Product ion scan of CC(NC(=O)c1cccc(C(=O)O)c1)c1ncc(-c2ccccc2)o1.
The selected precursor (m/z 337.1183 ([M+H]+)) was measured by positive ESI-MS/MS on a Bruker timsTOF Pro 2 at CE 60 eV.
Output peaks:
# Large (over 30%)
91.0546 [C7H7+] 115.0545 117.0702 121.0288 [C7H5O2+]
# Medium (5 to 30%)
65.0392 77.0393 [C6H5+] 93.0338 [C6H5O+] 103.0545 105.0337 [C7H5O+] 127.0543 130.0654 [C9H8N+] 149.0248 [C8H5O3+] 172.0761 [C11H10NO+]
# Small (up to 5%)
75.0238 [C6H3+] 103.0183 [C7H3O+] 104.0501 [C7H6N+] 143.0734 [C10H9N+] 144.0812 [C10H10N+]
